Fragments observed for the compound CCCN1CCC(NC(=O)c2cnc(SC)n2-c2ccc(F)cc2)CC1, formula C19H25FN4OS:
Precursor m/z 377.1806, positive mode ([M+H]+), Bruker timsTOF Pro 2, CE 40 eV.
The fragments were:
strong (>30%): 235.0345 [C11H8FN2OS+]
medium (5-30%): 126.1284 [C8H16N+] 207.0395 [C10H8FN2S+] 220.0107 [C10H5FN2OS+] 134.0406
weak (<5%): 192.0159 [C9H5FN2S+] 162.0353 209.0551 [C10H10FN2S+] 169.1343 [C9H17N2O+] 84.0814 [C5H10N+]
Ion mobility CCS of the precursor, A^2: 187.0
